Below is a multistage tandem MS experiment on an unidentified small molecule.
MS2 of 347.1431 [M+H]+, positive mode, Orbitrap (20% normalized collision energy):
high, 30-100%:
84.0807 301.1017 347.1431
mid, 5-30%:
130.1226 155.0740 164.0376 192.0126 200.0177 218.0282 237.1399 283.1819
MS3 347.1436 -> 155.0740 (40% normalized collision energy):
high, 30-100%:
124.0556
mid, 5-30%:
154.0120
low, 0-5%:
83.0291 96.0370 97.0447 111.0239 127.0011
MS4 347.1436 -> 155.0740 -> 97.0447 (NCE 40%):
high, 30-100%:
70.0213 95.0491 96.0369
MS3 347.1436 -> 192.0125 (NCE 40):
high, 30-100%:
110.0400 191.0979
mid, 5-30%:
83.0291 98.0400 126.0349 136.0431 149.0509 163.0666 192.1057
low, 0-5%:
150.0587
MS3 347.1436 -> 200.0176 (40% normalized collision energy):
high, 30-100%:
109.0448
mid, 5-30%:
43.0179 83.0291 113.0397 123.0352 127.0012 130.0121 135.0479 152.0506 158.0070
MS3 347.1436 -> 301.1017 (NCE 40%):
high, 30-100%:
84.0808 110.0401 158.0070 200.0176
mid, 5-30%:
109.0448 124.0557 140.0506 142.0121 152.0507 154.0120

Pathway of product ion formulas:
C15H24FN2O4S+ -(C7H17NO2)-> C8H7FNO2S+
C15H24FN2O4S+ -(C2H6O)-> C13H18FN2O3S+
{"formula": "C15H23FN2O4S", "smiles": "CCOC1CCCN(S(=O)(=O)c2cc(F)ccc2NCCO)C1"}
